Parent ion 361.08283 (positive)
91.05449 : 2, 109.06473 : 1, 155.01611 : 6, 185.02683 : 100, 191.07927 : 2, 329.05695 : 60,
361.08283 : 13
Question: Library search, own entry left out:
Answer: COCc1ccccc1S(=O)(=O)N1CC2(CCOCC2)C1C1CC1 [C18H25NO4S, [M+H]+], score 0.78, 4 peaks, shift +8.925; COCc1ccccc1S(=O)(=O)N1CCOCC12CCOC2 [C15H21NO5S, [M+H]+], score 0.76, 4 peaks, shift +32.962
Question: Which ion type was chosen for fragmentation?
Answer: [M+H]+
Question: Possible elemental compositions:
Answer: C15H15F3N2O3S (0.0 ppm), C21H8N6O (-1.1 ppm), C20H18ClFOS (+1.3 ppm), C10H19ClFN4O5P (-2.8 ppm), C12H22ClFN2O3S2 (+3.1 ppm); 75 CHNOPSFCl formulas within 5 ppm
Question: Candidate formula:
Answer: C15H15F3N2O3S
Question: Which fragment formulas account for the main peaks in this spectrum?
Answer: 329.05695 C14H12F3N2O2S+, 185.02683 C8H9O3S+, 155.01611 C7H7O2S+
Question: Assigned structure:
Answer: C(OC)c1ccccc1S(=O)(=O)NCc1cccc(C(F)(F)F)n1
Question: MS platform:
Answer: Orbitrap ID-X
Question: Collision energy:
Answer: NCE 15
